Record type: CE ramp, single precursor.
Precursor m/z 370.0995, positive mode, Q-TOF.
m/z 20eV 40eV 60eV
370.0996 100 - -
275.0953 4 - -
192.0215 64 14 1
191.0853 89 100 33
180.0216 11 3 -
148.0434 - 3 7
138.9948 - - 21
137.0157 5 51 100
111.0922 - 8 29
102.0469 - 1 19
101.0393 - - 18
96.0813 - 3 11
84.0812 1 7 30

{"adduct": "[M+H]+", "fragments": "192.0215 C10H7ClNO+, 180.0216 C9H7ClNO+, 111.0922 C6H11N2+, 96.0813 C6H10N+, 84.0812 C5H10N+", "formula": "C16H20ClN3O3S", "smiles": "CS(=O)(=O)NC1CCCN(Cc2ncc(-c3ccccc3Cl)o2)C1", "name": "N-(1-{[5-(2-chlorophenyl)-1,3-oxazol-2-yl]methyl}piperidin-3-yl)methanesulfonamide"}
